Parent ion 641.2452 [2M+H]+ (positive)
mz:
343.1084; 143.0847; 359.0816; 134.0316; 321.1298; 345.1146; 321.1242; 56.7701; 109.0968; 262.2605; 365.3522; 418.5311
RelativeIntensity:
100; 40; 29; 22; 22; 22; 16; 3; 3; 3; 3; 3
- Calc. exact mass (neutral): 320.1195
- Formula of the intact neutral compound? C16H20N2O3S
- Rings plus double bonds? 8
- Propose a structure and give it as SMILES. O=C(CN1CCCS1(=O)=O)NC1C2CCc3ccccc3C21
- Which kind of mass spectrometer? Bruker timsTOF Pro 2
- Which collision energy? 40 eV
- Collision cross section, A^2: 239.4
